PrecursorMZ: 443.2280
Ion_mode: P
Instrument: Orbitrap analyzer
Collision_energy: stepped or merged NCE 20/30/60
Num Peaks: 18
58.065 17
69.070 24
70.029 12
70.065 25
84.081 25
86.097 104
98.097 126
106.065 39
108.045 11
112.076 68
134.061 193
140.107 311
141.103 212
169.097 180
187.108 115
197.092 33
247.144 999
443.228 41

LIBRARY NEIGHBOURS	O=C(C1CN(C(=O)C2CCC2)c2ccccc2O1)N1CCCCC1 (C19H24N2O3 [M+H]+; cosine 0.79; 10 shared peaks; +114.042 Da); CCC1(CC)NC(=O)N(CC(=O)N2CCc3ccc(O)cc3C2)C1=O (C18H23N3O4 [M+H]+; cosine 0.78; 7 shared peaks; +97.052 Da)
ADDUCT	[M+H]+
CANDIDATE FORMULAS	C13H28F2N10O5 (-1.1 ppm), C23H30N4O5 (-2.0 ppm), C15H32ClFN8O4 (-2.7 ppm), C16H30N10O3S (-3.6 ppm), C18H34Cl2F2N6 (+3.9 ppm); 66 CHNOPSFCl formulas within 5 ppm
FORMULA	C23H30N4O5
FRAGMENTS	247.144 C14H19N2O2+, 169.097 C8H13N2O2+, 141.103 C7H13N2O+, 140.107 C8H14NO+, 134.061 C8H8NO+, 112.076 C6H10NO+, 98.097 C6H12N+, 86.097 C5H12N+
DIAGNOSTIC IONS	84.081 = tetrahydropyridinium (piperidine type)
SMILES	CCC1(CC)NC(=O)N(CC(=O)N2CC(C(=O)N3CCCCC3)Oc3ccccc32)C1=O
